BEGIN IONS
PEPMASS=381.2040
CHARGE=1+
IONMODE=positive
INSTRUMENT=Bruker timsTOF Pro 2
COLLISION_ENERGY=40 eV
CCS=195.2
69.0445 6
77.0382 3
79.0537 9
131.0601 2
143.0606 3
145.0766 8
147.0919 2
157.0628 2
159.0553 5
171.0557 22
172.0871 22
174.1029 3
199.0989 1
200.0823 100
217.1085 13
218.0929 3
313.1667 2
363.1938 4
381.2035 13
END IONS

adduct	[M+H]+
neutral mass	380.1961
candidate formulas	C17H33O7P (+0.9 ppm), C20H24N6O2 (+1.7 ppm), C16H30ClFN4O3 (-6.1 ppm); 63 CHNOPSFCl formulas within 10 ppm
formula	C20H24N6O2
fragments	200.0823 C11H10N3O+; 172.0871 C10H10N3+; 171.0557 C10H7N2O+
diagnostic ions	77.0382 = phenyl
smiles	n1(CC2CC(O)C(NC(=O)c3ccc4c(N(C)C)ncnc4c3)C2)cccn1
